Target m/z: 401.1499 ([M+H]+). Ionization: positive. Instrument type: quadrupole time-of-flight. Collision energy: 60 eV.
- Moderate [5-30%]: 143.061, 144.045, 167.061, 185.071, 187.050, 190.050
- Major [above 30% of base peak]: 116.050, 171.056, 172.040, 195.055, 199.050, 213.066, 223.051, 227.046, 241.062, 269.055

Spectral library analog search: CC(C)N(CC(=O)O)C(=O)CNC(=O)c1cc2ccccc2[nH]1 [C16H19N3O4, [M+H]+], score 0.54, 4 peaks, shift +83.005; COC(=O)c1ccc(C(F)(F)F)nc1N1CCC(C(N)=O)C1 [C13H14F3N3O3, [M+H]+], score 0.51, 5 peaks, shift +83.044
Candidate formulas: C24H20N2O4 (+0.8 ppm), C14H26F2N4O3S2 (+3.0 ppm), C14H26F6N2S2 (-3.8 ppm), C19H26ClFN2O2S (+9.7 ppm); 153 CHNOPSFCl formulas within 10 ppm
Formula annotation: C24H20N2O4
Fragment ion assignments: 269.055 C14H9N2O4+, 241.062 C13H9N2O3+, 227.046 C12H7N2O3+, 223.051 C13H7N2O2+, 199.050 C11H7N2O2+, 195.055 C12H7N2O+, 171.056 C10H7N2O+, 116.050 C8H6N+
Substructures: imide, benzene ring
Output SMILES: C12C=CC(C1)C1C(=O)N(c3cccc(N4C(=O)C5C6C=CC(C6)C5C4=O)c3)C(=O)C21
